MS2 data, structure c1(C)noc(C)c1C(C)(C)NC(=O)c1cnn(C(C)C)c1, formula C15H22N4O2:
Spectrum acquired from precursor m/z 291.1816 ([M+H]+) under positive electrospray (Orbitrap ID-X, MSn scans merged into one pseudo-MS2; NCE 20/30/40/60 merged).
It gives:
[138.091, 100] C8H12NO+; [96.081, 66] C6H10N+; [154.097, 52] C7H12N3O+; [95.024, 44] C4H3N2O+; [43.018, 29]; [137.071, 25] C7H9N2O+; [112.050, 18] C4H6N3O+; [291.182, 14] C15H23N4O2+.
